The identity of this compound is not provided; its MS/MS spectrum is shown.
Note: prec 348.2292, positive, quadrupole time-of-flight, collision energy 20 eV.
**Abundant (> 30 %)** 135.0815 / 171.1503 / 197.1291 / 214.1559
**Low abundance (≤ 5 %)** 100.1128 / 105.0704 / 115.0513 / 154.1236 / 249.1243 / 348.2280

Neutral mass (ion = [M+H]+): 348.2292 - 1.0073 = 347.2219 Da.
Neutral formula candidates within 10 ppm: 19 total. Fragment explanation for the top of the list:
C16H30FN3O4 -0.3 ppm, 99%
C19H29N3O3 +3.0 ppm, 100%
C13H30N7O2P +5.9 ppm, 100%
Parsimony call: C19H29N3O3 (+3.0 ppm, RDBE 7) beats C13H30N7O2P, which covers the fragments equally but needs more heteroatom kinds.
Interpreting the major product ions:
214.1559 C10H20N3O2+, loss of C9H10O
197.1291 C10H17N2O2+, loss of C9H13NO
171.1503 C9H19N2O+, loss of C10H11NO2
135.0815 C9H11O+, loss of C10H19N3O2
Fragments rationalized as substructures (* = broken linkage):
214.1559 *NC(=O)NCCC(=O)NC1CCCCC1
197.1291 *C(=O)NCCC(=O)NC1CCCCC1
171.1503 *NCCC(=O)NC1CCCCC1
135.0815 *C(C)c1ccccc1OC
Match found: C19H29N3O3 / c1ccc(OC)c(C(C)NC(=O)NCCC(=O)NC2CCCCC2)c1
